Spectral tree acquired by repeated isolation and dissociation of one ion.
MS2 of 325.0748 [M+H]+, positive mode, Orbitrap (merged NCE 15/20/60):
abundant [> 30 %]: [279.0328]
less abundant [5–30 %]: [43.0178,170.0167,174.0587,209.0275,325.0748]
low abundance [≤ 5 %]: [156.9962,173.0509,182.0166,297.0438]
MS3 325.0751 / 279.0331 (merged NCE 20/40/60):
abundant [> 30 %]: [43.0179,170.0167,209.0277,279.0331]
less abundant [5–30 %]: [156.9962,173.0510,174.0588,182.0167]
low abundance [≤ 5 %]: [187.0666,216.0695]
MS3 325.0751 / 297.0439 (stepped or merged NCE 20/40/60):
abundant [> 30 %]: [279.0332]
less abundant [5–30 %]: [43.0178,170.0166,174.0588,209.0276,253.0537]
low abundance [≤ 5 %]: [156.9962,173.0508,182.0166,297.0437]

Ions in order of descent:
C15H15ClFN2O3+, minus C2H6O gives C13H9ClFN2O2+
C15H15ClFN2O3+, minus C2H4 gives C13H11ClFN2O3+
1. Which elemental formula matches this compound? C15H14ClFN2O3
2. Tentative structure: CCOC(=O)c1nn(-c2ccc(F)cc2Cl)c(C)c1C(C)=O
